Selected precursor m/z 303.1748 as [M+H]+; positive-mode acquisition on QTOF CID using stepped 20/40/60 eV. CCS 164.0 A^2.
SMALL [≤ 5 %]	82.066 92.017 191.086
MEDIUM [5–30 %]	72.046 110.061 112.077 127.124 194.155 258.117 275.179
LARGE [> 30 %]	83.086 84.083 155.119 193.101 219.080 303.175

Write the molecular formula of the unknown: C14H26N2O3S
Report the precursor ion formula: C14H27N2O3S+
Are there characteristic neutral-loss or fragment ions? 84.083 = tetrahydropyridinium (piperidine type)
Give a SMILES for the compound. C=C(C)C(C)(C)C(=O)N1CCCC(S(=O)(=O)N(C)C)C1
Name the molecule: N,N-dimethyl-1-(2,2,3-trimethylbut-3-enoyl)piperidine-3-sulfonamide
